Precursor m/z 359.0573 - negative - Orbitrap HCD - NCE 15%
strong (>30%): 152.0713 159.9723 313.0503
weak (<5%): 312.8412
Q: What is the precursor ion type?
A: [M+HCOO]-
Q: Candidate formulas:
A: C14H16Cl2N2O2 (+0.7 ppm), C9H15FN2O7S (+2.2 ppm), C11H20FO3PS2 (+4.9 ppm); 42 CHNOPSFCl formulas within 5 ppm
Q: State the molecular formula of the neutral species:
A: C14H16Cl2N2O2
Q: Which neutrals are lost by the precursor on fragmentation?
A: CH2O2 (formic acid from the adduct) to 313.0503
Q: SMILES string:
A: NC(=O)C1CCCCC1C(=O)Nc1ccc(Cl)c(Cl)c1
Q: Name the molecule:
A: Lu AF21934
